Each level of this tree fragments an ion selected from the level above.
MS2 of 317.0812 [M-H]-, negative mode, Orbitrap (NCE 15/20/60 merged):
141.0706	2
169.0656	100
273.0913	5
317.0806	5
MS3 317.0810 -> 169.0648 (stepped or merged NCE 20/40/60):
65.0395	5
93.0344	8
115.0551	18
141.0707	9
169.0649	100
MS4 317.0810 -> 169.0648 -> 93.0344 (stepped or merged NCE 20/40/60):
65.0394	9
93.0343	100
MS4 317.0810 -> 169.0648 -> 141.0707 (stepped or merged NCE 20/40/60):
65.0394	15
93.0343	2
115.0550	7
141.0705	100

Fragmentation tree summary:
C20H13O4- -(C8H4O3)-> C12H9O- -(C6H4)-> C6H5O-
C20H13O4- -(C8H4O3)-> C12H9O- -(CO)-> C11H9-
Anyone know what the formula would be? C20H14O4. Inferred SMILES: O=C(O)c1ccccc1C(=O)c1ccc(O)c(-c2ccccc2)c1. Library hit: Fendizoic acid.
